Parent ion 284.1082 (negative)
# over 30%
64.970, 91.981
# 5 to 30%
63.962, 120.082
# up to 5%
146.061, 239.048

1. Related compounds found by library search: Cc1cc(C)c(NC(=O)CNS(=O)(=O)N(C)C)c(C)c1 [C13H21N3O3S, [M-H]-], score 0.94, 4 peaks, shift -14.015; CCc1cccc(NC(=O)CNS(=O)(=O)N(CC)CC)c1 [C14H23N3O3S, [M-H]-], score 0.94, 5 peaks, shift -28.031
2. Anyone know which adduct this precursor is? [M-H]-
3. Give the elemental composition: C12H19N3O3S
4. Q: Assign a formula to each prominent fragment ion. 91.981 CH2NO2S-; 64.970 HO2S-; 63.962 O2S-
5. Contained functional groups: amide, sulfonamide, benzene ring
6. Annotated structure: N(C)(C)S(=O)(=O)NCC(=O)Nc1c(C)cccc1C
7. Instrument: Bruker timsTOF Pro 2
8. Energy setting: 40 eV
